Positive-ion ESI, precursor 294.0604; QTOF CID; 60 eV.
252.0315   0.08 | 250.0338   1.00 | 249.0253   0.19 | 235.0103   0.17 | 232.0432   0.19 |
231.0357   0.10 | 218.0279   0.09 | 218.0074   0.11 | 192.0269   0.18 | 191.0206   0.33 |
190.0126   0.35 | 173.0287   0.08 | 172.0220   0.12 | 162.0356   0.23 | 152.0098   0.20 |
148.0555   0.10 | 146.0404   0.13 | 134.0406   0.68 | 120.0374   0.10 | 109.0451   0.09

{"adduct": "[M+H]+", "neutral_mass": "293.0522", "formula": "C14H12FNO3S", "smiles": "COC(=O)c1cnc(C=Cc2ccc(OC)c(F)c2)s1"}
